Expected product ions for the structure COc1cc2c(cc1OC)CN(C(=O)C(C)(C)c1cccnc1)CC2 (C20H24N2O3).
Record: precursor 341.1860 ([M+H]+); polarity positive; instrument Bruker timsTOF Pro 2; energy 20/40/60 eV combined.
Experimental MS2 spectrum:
+++ > 30 %: 120.0815 [C8H10N+] 122.0970 [C8H12N+] 192.1027 [C11H14NO2+] 341.1869 [C20H25N2O3+]
++ 5–30 %: 106.0660 [C7H8N+] 121.0888 [C8H11N+]
+ ≤ 5 %: 92.0505 [C6H6N+] 176.0715 [C10H10NO2+]
CCS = 175.9
